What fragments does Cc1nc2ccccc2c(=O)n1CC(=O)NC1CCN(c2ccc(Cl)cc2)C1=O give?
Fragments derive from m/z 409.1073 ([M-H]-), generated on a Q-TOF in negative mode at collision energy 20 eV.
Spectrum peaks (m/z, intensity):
HIGH, > 30 %: m/z 159.0569, 409.1076
MID, 5–30 %: m/z 173.0721, 199.0518, 235.0283, 365.1172
LOW, ≤ 5 %: m/z 179.0376, 238.0998, 391.0969
